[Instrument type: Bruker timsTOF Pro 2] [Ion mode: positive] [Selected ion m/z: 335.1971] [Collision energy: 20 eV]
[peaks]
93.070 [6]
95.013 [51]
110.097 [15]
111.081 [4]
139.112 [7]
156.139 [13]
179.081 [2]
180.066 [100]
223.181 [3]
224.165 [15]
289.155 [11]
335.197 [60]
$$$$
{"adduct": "[M+H]+", "formula": "C18H26N2O4", "fragments": "289.155 C16H21N2O3+, 224.165 C13H22NO2+, 180.066 C9H10NO3+, 156.139 C9H18NO+, 139.112 C9H15O+, 110.097 C7H12N+, 95.013 C5H3O2+, 93.070 C7H9+", "groups": "amide; furan", "smiles": "o1cccc1C(=O)NCCCC(=O)NC1CC(OCC)C12CCC2", "name": "N-{3-ethoxyspiro[3.3]heptan-1-yl}-4-[(furan-2-yl)formamido]butanamide"}
